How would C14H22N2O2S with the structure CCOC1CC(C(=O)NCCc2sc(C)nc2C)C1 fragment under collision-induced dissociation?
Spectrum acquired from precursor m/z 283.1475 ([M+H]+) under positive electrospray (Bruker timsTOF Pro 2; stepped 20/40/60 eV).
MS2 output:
**Dominant [30-100%]** 283.1482,140.0534
**Intermediate [5-30%]** 237.1061,157.0799,127.0455,126.0377,99.0267,65.0387
CCS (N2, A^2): 164.2
